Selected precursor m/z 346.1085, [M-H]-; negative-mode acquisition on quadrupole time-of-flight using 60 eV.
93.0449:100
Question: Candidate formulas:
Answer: C16H18ClN5O2 (+2.5 ppm), C11H23F2N3O3S2 (+2.6 ppm), C12H23ClFNO7 (+3.1 ppm); 78 CHNOPSFCl formulas within 10 ppm
Question: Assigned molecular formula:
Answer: C16H18ClN5O2
Question: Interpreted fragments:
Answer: 93.0449 C5H5N2-
Question: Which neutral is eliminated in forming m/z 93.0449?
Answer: C11H12ClN3O2
Question: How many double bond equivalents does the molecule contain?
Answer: 10
Question: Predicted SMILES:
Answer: O=C(O)c1cnc(N2CCN(CCc3cnccn3)CC2)c(Cl)c1
